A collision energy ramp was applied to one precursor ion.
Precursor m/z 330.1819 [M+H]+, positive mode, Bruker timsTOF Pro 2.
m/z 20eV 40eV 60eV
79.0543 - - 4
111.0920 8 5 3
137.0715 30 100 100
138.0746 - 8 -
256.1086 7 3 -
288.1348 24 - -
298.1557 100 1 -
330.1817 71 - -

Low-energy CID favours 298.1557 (C17H20N3O2+), whereas high-energy CID favours 137.0715 (C7H9N2O+).
1. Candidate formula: C18H23N3O3
2. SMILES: O(C)C(=O)c1ccc(C(C)C)c(NC(=O)c2c(C)nn(C)c2C)c1
